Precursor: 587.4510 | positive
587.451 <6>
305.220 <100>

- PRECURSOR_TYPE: [2M+Na]+
- How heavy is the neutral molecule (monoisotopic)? 282.2307
- What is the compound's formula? C16H30N2O2
- Best-matching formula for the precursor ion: C32H60N4NaO4+
- Which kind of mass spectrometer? Bruker timsTOF Pro 2
- CE: stepped 20/40/60 eV
- Collision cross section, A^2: 258.8
